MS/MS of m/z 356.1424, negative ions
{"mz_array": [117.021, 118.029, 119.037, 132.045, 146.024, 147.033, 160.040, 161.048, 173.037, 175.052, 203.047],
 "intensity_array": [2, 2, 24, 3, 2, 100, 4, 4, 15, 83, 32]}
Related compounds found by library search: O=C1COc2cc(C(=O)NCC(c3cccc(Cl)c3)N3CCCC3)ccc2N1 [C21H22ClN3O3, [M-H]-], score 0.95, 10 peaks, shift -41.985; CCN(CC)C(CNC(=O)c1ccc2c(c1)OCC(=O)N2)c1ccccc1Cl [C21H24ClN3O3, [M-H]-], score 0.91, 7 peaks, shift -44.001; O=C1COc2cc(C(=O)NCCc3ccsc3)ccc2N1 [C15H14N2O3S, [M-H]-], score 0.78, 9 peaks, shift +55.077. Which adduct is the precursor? [M-H]-. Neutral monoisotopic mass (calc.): 357.1489. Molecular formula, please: C19H20FN3O3. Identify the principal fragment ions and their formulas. 203.047 C10H7N2O3-, 175.052 C9H7N2O2-, 147.033 C8H5NO2-. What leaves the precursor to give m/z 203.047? C9H12FN. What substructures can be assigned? amide; lactam; tertiary amine; benzene ring; aryl fluoride. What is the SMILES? CN(C)C(CNC(=O)c1ccc2c(c1)OCC(=O)N2)c1cccc(F)c1. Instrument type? Bruker timsTOF Pro 2. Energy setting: 60 eV. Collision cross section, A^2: 194.3.
